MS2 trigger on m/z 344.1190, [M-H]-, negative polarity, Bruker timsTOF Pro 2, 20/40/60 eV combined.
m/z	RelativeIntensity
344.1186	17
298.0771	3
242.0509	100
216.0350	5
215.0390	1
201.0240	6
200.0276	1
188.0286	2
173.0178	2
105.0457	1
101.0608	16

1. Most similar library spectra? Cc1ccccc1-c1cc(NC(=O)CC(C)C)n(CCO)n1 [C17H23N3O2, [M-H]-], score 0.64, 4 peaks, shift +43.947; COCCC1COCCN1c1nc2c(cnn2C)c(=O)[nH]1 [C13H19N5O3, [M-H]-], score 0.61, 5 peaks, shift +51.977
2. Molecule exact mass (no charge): 345.1259
3. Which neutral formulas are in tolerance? C16H19N5O2S (+1.0 ppm), C13H26ClFNO4P (-2.7 ppm), C13H17F6N3O (-3.8 ppm), C15H24ClN3O2S (-4.3 ppm), C16H24FNO2S2 (+8.8 ppm); 65 CHNOPSFCl formulas within 10 ppm
4. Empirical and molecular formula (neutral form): C16H19N5O2S
5. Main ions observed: 242.0509 C11H8N5S-, 201.0240 C9H5N4S-, 101.0608 C5H9O2-
6. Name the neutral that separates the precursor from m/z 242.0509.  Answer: C5H10O2
7. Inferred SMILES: CCOC(=O)C(C)C(C)Nc1ccc2nnc(-c3ccsc3)n2n1
8. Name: ethyl 2-methyl-3-{[3-(thiophen-3-yl)-[1,2,4]triazolo[4,3-b]pyridazin-6-yl]amino}butanoate
